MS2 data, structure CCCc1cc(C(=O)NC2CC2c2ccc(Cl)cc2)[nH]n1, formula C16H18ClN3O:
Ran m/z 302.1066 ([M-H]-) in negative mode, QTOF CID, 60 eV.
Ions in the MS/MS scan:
strong (>30%): 80.0373 81.0460 109.0766
medium (5-30%): 93.0455 93.0483 111.0030
weak (<5%): 65.0149 66.0352 92.0493 105.0368 162.0108
Collision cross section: 182.4
